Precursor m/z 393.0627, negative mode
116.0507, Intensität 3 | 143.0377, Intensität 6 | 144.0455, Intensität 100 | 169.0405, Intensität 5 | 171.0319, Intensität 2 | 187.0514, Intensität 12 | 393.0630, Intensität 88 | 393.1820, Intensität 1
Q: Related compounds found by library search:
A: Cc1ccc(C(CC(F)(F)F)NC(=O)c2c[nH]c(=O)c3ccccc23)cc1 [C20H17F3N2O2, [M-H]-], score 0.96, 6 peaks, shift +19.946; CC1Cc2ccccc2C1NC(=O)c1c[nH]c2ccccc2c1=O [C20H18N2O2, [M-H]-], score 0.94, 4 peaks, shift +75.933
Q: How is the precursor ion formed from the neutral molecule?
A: [M-H]-
Q: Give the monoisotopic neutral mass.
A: 394.0696
Q: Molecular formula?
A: C19H14ClF3N2O2
Q: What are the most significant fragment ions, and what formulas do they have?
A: 187.0514 C10H7N2O2-; 169.0405 C10H5N2O-; 144.0455 C9H6NO-
Q: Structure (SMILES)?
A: O=C(NC(CC(F)(F)F)c1ccc(Cl)cc1)c1c[nH]c(=O)c2ccccc12
Q: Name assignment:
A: N-[1-(4-chlorophenyl)-3,3,3-trifluoropropyl]-1-oxo-1,2-dihydroisoquinoline-4-carboxamide
Q: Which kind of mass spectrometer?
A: Bruker timsTOF Pro 2
Q: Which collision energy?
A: 20/40/60 eV combined
Q: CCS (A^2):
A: 193.0
